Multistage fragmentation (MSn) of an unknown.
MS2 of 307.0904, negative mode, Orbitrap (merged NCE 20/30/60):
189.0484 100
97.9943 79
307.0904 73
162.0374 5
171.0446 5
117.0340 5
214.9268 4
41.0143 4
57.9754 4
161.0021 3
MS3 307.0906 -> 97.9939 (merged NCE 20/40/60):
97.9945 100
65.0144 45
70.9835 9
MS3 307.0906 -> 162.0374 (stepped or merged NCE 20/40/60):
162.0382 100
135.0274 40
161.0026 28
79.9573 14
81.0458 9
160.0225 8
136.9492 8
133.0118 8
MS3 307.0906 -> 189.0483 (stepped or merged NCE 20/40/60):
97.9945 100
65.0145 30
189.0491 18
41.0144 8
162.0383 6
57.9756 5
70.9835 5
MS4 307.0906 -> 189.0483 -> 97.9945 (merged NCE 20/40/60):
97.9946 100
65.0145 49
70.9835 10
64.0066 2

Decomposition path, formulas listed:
C18H15N2OS- -(C15H13O)-> C3H2N2S-
C18H15N2OS- -(C8H6O)-> C10H9N2S- -(C7H7)-> C3H2N2S-
1. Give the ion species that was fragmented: [M-H]-
2. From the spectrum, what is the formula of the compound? C18H16N2OS
3. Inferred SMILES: c1(CC(=O)Nc2ncc(Cc3ccccc3)s2)ccccc1
